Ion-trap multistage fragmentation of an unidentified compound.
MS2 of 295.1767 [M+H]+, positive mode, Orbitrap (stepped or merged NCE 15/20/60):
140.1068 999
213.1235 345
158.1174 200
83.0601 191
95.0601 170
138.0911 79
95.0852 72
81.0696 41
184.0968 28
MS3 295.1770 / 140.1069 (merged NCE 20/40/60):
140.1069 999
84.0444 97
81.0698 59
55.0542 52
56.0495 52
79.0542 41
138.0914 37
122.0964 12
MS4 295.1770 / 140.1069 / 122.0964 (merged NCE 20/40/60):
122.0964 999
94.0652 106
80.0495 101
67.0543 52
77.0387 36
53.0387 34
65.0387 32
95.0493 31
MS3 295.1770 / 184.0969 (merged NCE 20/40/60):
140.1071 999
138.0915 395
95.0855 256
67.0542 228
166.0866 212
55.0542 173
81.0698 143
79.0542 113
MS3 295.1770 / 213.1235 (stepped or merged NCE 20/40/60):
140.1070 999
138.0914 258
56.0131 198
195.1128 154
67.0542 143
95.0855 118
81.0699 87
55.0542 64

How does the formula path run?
C14H23N4O3+, minus C6H9N3O2 gives C8H14NO+, minus H2O gives C8H12N+
C14H23N4O3+, minus C5H9N3 gives C9H14NO3+
C14H23N4O3+, minus C4H6N2 gives C10H17N2O3+
FORMULA	C14H22N4O3
SMILES	Cc1[nH]ncc1CNC(=O)N1CCCCC1CCC(=O)O
